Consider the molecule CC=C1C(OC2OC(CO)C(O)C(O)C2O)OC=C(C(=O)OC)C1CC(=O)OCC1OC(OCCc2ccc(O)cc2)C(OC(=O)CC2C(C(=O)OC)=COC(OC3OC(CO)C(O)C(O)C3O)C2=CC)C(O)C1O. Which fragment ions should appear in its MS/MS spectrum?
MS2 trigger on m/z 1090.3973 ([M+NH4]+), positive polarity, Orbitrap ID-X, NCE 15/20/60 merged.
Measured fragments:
# ABUNDANT, 30-100%
95.049 151.039 165.055 225.076 593.187
# LESS ABUNDANT, 5-30%
69.033 79.054 123.044 137.059 207.065 351.108 369.118 575.174 611.197
